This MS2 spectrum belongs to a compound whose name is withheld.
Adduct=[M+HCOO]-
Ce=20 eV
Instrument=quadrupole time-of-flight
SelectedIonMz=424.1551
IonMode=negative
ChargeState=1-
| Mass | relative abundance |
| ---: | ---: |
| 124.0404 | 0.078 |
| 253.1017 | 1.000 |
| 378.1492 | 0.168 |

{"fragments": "378.1492 C18H24N3O4S-, 253.1017 C12H17N2O2S-, 124.0404 C6H6NO2-", "formula": "C18H25N3O4S", "smiles": "C1CC(=O)NC1CC(=O)N1CCc2cc(S(=O)(=O)N(CC)CC)ccc21"}
